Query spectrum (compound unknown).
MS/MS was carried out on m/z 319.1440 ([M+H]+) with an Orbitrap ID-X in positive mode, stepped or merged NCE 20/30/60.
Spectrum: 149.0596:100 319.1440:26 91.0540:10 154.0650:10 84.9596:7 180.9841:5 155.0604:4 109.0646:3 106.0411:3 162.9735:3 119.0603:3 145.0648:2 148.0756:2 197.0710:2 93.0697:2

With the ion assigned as [M+H]+, the free molecule has mass 319.1440 - 1.0073 = 318.1367.
22 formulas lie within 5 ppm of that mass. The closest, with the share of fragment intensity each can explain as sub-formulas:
C20H18N2O2 -0.3 ppm, 90%
C11H20FN6O2P -0.7 ppm, 84%
C10H16F2N8O2 +0.9 ppm, 87%
C17H19FN2O3 -3.9 ppm, 90%
Rather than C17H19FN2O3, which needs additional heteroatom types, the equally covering C20H18N2O2 is selected (-0.3 ppm, RDBE 13).
What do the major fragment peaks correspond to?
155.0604 C10H7N2+, loss of C10H12O2
154.0650 C11H8N+, loss of C9H11NO2
149.0596 C9H9O2+, loss of C11H10N2
109.0646 C7H9O+, loss of C13H10N2O
106.0411 C7H6O+, loss of C13H13N2O
91.0540 C7H7+, loss of C13H12N2O2; benzyl/tropylium
Substructure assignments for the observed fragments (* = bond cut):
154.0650 *N=Cc1cccc2ccccc12
149.0596 *C(=O)c1ccc(C)cc1OC
91.0540 *c1ccc(C)cc1*
Conclusion: 2-methoxy-4-methyl-N'-(1-naphthylmethylene)benzohydrazide, C20H18N2O2, COc1cc(C)ccc1C(=O)NN=Cc1cccc2ccccc12.
